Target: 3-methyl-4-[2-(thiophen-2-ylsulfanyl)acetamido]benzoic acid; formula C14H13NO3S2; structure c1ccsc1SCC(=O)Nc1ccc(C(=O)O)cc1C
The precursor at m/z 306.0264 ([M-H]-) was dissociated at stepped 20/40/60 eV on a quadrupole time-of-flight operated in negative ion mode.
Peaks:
strong (>30%): 114.968 176.035 306.026
medium (5-30%): 82.996 132.045 146.061 150.056 190.051
weak (<5%): 106.066 113.960 154.963 220.027
CCS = 171.3
